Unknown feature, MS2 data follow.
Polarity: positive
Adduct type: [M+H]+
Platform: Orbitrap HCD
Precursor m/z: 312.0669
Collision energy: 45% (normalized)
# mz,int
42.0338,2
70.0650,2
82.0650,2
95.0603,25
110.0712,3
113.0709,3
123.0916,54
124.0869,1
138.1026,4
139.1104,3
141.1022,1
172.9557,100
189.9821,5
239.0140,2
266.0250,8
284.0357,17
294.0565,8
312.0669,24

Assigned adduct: [M+H]+. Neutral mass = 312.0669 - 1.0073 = 311.0596 Da.
Formula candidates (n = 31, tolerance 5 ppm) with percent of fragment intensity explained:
C8H12F2N5O4P +0.4 ppm, 100%
C14H15Cl2N3O +1.3 ppm, 100%
C13H15ClN3O2P +1.9 ppm, 100%
Fragment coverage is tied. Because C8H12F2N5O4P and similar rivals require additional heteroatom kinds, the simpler C14H15Cl2N3O is chosen (+1.3 ppm; RDBE 8).
Major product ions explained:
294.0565 C14H14Cl2N3+, loss of water (H2O)
284.0357 C12H12Cl2N3O+, loss of ethylene (C2H4)
266.0250 C12H10Cl2N3+, loss of C2H6O
189.9821 C7H6Cl2NO+, loss of C7H10N2
172.9557 C7H3Cl2O+, loss of C7H13N3
139.1104 C7H13N3+, loss of C7H3Cl2O
138.1026 C7H12N3+, loss of C7H4Cl2O
123.0916 C7H11N2+, loss of C7H5Cl2NO
95.0603 C5H7N2+, loss of C9H9Cl2NO
For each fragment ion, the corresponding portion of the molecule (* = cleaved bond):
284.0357 *n1nc(C)c(NC(=O)c2c(Cl)cccc2Cl)c1C
189.9821 *NC(=O)c1c(Cl)cccc1Cl
172.9557 *C(=O)c1c(Cl)cccc1Cl
139.1104 *Nc1c(C)nn(CC)c1C
Structure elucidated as CCn1nc(C)c(NC(=O)c2c(Cl)cccc2Cl)c1C; its formula is C14H15Cl2N3O.
